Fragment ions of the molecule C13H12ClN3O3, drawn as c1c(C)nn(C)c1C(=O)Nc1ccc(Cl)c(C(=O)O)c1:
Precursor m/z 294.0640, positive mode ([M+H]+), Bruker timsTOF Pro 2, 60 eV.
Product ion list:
mz 72.9847 | int 11
mz 78.0348 | int 6
mz 80.0140 | int 18
mz 81.0451 | int 12
mz 82.0284 | int 8
mz 91.0434 | int 5
mz 97.0766 | int 39
mz 99.0003 | int 46
mz 106.0294 | int 35
mz 107.0375 | int 6
mz 108.9844 | int 8
mz 114.0107 | int 21
mz 114.9953 | int 11
mz 123.0562 | int 100
mz 123.9953 | int 68
mz 126.0129 | int 4
mz 134.0246 | int 24
mz 151.9898 | int 4
mz 170.0007 | int 14
mz 179.9852 | int 16
